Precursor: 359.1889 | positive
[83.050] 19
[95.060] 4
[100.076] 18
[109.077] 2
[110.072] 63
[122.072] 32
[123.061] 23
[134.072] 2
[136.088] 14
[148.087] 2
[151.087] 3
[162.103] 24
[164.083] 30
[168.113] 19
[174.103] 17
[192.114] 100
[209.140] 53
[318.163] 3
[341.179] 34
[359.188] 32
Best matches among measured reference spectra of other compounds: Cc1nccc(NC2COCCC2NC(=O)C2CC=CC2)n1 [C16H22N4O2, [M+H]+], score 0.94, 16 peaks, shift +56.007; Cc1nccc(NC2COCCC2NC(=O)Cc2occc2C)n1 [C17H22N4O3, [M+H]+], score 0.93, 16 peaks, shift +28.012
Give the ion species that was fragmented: [M+H]+
Possible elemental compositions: C16H32F2O2S2 (+1.2 ppm), C17H28FN2O3P (-1.5 ppm), C19H23FN4O2 (+3.1 ppm), C20H32Cl2O (-3.9 ppm); 58 CHNOPSFCl formulas within 10 ppm
Give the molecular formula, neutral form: C19H23FN4O2
Annotation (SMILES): O1CCC(NC(=O)Cc2cc(C)ccc2F)C(Nc2ccnc(C)n2)C1
What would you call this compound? 2-(2-fluoro-5-methylphenyl)-N-[(3S,4S)-3-[(2-methylpyrimidin-4-yl)amino]oxan-4-yl]acetamide
Which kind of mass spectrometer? Bruker timsTOF Pro 2
Collision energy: 40 eV
Collision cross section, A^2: 188.1
